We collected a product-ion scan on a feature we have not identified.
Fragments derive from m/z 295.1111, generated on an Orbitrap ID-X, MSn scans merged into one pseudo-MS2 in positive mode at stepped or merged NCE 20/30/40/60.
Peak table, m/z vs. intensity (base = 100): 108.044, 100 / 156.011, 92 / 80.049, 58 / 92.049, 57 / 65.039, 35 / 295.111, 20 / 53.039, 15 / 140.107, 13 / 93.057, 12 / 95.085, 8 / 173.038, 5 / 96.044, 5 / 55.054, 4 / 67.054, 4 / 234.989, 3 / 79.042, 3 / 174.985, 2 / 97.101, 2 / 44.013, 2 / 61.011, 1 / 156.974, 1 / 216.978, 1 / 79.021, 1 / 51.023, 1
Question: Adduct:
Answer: [M+H]+
Question: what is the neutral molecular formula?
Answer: C14H18N2O3S
Question: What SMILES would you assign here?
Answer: O=C(NS(=O)(=O)Cc1cccnc1)C1CCC2CC2C1
